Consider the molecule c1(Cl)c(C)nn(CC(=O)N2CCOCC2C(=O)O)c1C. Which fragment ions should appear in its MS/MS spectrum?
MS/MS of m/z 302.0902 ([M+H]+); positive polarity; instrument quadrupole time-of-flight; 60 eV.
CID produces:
peak	m/e	abundance	Annotation
1	75.000	7
2	77.039	17
3	79.055	6
4	80.050	23	C5H6N+
5	81.058	21	C5H7N+
6	85.980	3
7	86.061	10	C4H8NO+
8	98.061	3	C5H8NO+
9	101.004	3
10	102.011	33
11	107.062	8
12	116.027	29
13	116.070	3	C5H10NO2+
14	127.006	3	C5H4ClN2+
15	142.030	2
16	143.038	100	C6H8ClN2+
Collision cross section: 165.4
